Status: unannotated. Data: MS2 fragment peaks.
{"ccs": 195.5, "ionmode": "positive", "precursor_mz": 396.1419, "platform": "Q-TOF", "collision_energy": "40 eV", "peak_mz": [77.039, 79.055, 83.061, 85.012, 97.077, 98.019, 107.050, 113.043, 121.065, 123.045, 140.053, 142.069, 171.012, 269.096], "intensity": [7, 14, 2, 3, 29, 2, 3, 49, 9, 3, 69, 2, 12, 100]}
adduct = [M+H]+
formula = C18H25N3O3S2
groups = methoxy, tertiary amine, sulfonamide, benzene ring, piperazine, thiazole
smiles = COc1ccc(S(=O)(=O)N2CCN(Cc3ncc(C(C)C)s3)CC2)cc1
name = 1-(4-methoxybenzenesulfonyl)-4-{[5-(propan-2-yl)-1,3-thiazol-2-yl]methyl}piperazine
